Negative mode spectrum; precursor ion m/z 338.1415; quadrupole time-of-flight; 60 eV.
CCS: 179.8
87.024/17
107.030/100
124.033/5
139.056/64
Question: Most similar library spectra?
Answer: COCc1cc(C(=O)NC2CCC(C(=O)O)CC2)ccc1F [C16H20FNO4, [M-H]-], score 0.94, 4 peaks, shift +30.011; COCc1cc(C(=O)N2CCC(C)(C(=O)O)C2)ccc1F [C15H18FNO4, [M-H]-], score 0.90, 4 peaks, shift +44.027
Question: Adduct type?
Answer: [M-H]-
Question: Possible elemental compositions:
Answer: C10H22FN7O3S (-0.3 ppm), C17H22FNO5 (+1.7 ppm), C10H20ClF2N9 (-3.1 ppm), C10H25N7O2S2 (-6.9 ppm), C14H26FNO5S (-8.2 ppm); 45 CHNOPSFCl formulas within 10 ppm
Question: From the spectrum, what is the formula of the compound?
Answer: C17H22FNO5
Question: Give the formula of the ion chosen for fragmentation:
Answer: C17H21FNO5-
Question: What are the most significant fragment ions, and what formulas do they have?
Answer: 139.056 C8H8FO-, 107.030 C7H4F-, 87.024 C7H3-
Question: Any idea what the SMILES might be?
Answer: COCc1cc(C(=O)N(CCC(=O)O)CC2CCCO2)ccc1F
